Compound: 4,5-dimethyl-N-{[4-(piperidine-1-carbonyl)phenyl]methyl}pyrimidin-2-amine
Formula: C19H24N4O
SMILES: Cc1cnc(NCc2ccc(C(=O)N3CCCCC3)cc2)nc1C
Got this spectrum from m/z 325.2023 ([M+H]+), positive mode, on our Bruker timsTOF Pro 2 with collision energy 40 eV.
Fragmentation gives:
84.0807 15
91.0546 100
105.0700 4
119.0495 3
131.0863 3
136.0874 17
160.0764 3
173.1201 2
174.0920 2
174.1282 37
184.1125 5
187.0992 4
201.1156 5
202.1232 48
212.1183 5
240.1133 4
325.2021 3
